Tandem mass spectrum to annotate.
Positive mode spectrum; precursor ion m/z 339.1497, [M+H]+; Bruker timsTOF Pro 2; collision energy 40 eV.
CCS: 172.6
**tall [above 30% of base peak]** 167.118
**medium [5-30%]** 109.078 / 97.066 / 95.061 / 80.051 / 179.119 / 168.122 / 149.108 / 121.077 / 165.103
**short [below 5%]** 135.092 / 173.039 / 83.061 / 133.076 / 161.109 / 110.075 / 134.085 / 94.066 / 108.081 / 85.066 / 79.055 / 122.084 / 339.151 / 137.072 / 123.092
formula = C15H22N4O3S
smiles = Cn1nccc1C1OCCCC1CNS(=O)(=O)CC1(C#N)CC1
name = 1-(1-cyanocyclopropyl)-N-{[(2R,3S)-2-(1-methyl-1H-pyrazol-5-yl)oxan-3-yl]methyl}methanesulfonamide
